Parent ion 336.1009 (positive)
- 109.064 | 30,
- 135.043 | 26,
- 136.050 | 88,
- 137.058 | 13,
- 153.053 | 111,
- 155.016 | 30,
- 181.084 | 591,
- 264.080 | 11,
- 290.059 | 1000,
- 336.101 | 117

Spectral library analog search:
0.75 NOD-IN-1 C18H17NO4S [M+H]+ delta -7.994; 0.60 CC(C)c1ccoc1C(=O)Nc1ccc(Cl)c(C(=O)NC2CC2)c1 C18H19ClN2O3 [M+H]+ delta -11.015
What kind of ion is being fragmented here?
[M+H]+
Formula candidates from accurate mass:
C15H17N3O4S (-1.1 ppm), C8H20ClFN5O4P (+3.2 ppm), C15H15ClFN5O (-3.9 ppm), C16H18NO5P (+4.1 ppm), C7H17Cl2F2N9 (-4.7 ppm); 38 CHNOPSFCl formulas within 5 ppm
Molecular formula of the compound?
C15H17N3O4S
Rings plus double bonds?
9
Which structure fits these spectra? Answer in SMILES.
CCOC(=O)c1cnn2c1N(S(=O)(=O)c1cccc(C)c1)CC2
Which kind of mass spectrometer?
Orbitrap ID-X
Energy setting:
NCE 20
